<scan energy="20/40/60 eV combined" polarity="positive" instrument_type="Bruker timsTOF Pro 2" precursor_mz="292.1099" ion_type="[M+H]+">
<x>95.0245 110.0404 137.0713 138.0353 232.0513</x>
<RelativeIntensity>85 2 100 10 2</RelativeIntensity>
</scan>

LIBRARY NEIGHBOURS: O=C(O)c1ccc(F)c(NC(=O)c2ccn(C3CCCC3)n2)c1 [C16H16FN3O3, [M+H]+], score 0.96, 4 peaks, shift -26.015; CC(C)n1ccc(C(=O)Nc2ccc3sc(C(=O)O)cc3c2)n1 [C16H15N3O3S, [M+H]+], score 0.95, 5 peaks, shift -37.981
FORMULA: C14H14FN3O3
PRECURSOR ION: C14H15FN3O3+
FRAGMENTS: 138.0353 C7H5FNO+; 137.0713 C7H9N2O+; 95.0245 C4H3N2O+
GROUPS: carboxylic acid; amide; benzene ring; pyrazole; aryl fluoride
SMILES: CC(C)n1ccc(C(=O)Nc2cc(C(=O)O)ccc2F)n1
